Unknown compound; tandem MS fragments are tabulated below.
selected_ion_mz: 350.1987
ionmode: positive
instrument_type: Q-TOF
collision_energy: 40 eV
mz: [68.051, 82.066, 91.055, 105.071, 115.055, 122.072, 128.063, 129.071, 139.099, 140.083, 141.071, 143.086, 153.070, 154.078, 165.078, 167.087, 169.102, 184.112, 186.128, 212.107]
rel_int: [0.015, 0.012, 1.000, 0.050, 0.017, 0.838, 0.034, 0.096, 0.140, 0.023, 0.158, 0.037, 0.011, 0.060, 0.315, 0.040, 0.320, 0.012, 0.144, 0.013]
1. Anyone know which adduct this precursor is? [M+H]+
2. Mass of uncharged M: 349.1903
3. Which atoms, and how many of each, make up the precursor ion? C20H24N5O+
4. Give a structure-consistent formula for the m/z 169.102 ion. C13H13+
5. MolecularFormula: C20H23N5O
6. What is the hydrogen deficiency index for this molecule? 12
7. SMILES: O=C(NCc1nc(C2CC2)n[nH]1)N1C2C=C(c3ccccc3)CC1CC2
8. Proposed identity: N-[(3-cyclopropyl-1H-1,2,4-triazol-5-yl)methyl]-3-phenyl-8-azabicyclo[3.2.1]oct-2-ene-8-carboxamide
